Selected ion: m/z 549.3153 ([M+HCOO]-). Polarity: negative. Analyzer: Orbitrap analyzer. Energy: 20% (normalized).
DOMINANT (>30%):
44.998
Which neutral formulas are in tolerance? C22H48ClF2N4O2P (-0.1 ppm), C24H40N8O4 (-0.3 ppm), C32H44N2OS (-0.7 ppm), C25H49N2O4PS (+4.0 ppm); 60 CHNOPSFCl formulas within 5 ppm. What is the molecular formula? C24H40N8O4. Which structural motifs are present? alcohol, piperidine, pyrimidine. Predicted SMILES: C1CCCN(c2nc(N(CCO)CCO)nc3c(N4CCCCC4)nc(N(CCO)CCO)nc23)C1. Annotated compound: dipyridamole.
